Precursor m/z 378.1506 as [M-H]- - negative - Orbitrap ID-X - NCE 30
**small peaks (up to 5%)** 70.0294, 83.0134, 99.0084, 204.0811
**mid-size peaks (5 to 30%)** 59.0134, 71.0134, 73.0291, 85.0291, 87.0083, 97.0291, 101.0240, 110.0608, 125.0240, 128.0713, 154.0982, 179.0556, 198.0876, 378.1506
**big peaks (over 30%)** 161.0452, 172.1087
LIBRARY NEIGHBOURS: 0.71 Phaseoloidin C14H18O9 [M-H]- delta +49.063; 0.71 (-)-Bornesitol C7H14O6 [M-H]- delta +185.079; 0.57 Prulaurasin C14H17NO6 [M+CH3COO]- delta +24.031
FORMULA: C14H25N3O9
FRAGMENTS: 172.1087 C7H14N3O2-, 161.0452 C6H9O5-, 110.0608 C6H8NO-
CLASS: Organic oxygen compounds > Organooxygen compounds > Carbohydrates and carbohydrate conjugates
NAME: Kasuminl
SMILES: CC1OC(OC2C(O)C(O)C(O)C(O)C2O)C(N)CC1N=C(N)C(=O)O
MAIN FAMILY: Streptomycetaceae
